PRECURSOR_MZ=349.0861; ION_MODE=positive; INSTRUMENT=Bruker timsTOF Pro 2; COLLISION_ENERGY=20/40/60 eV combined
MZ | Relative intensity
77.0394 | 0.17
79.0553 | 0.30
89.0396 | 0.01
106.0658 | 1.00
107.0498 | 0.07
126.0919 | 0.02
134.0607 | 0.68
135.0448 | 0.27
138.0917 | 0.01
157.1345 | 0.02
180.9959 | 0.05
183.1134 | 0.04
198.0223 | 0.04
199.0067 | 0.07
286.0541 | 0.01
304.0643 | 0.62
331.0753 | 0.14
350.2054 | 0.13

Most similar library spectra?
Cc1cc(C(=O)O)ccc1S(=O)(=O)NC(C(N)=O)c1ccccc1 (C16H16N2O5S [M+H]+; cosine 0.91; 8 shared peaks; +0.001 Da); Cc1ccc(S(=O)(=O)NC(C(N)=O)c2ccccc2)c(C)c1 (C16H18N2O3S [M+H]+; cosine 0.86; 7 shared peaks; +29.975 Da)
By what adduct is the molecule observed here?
[M+H]+
Molecular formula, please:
C16H16N2O5S
Characteristic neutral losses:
CH3NO (formamide (or NH3 + CO)) to 304.0643
Are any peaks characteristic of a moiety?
77.0394 = phenyl
Please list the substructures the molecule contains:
carboxylic acid; amide; sulfonamide; benzene ring
Proposed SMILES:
C(NS(=O)(=O)c1cccc(C(=O)O)c1C)(C(N)=O)c1ccccc1
Compound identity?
3-{[carbamoyl(phenyl)methyl]sulfamoyl}-2-methylbenzoic acid
